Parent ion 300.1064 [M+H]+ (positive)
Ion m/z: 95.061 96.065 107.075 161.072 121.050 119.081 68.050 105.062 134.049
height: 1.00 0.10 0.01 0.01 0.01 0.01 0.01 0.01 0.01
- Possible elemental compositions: C7H18FN7OS2 (-2.4 ppm), C15H11F2N5 (+2.9 ppm), C9H22ClN5S2 (-4.7 ppm), C10H17F3N3O2P (-6.4 ppm), C14H15F2NO4 (+7.4 ppm); 34 CHNOPSFCl formulas within 10 ppm
- Candidate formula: C15H11F2N5
- Which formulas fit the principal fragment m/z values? 95.061 C5H7N2+
- Count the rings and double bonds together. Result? 12
- List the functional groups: nitrile; benzene ring; pyridine; pyrazole; aryl fluoride
- Identify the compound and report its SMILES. Cn1cc(CNc2c(C#N)cnc3c(F)cc(F)cc23)cn1
- Instrument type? Bruker timsTOF Pro 2
- CE: 60 eV
- Collision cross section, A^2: 169.1
